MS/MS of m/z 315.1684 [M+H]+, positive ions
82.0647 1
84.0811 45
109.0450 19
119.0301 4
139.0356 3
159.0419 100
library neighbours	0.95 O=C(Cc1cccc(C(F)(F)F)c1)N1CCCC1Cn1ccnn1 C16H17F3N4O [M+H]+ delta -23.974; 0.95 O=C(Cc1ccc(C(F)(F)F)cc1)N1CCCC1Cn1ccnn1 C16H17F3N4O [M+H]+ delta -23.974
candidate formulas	C16H21F3N2O (+1.7 ppm), C13H22F4N2O2 (-2.0 ppm), C14H26F3O2P (-3.6 ppm), C10H26N4O5S (-4.0 ppm), C12H28Cl2N4O (-9.2 ppm); 33 CHNOPSFCl formulas within 10 ppm
formula	C16H21F3N2O
fragments	159.0419 C8H6F3+, 109.0450 C7H6F+, 84.0811 C5H10N+
diagnostic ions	84.0811 = tetrahydropyridinium (piperidine type)
rdbe	6
name	1-(3-aminopiperidin-1-yl)-2-methyl-3-[3-(trifluoromethyl)phenyl]propan-1-one
smiles	CC(Cc1cccc(C(F)(F)F)c1)C(=O)N1CCCC(N)C1
instrument	Bruker timsTOF Pro 2
collision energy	60 eV
ccs	163.4
